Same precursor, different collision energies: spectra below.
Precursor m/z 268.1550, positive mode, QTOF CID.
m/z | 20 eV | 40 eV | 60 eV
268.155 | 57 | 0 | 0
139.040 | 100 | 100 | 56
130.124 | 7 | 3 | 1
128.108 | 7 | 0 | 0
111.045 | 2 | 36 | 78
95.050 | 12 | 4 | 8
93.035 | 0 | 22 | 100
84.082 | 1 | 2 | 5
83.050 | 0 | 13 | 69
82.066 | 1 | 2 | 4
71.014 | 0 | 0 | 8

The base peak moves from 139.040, C7H7O3+, at the lowest energy to 93.035, C6H5O+, at the highest.
adduct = [M+H]+
formula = C14H21NO4
smiles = CCOCC1CCN(Cc2cc(C)c(C(=O)O)o2)C1
name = 5-{[3-(ethoxymethyl)pyrrolidin-1-yl]methyl}-3-methylfuran-2-carboxylic acid
